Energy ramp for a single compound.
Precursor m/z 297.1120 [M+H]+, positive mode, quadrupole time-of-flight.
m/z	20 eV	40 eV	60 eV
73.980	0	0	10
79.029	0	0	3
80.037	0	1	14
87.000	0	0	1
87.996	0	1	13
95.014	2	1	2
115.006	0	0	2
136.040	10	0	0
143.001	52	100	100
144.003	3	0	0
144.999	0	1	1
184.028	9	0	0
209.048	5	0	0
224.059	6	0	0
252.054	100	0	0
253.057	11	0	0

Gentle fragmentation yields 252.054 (C11H11ClN3O2+) as the main ion, while stronger fragmentation makes 143.001 (C5H4ClN2O+) the main ion.
{"formula": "C13H17ClN4O2", "smiles": "CN(C)C(CNC(=O)c1c(Cl)cnn1C)c1ccco1"}
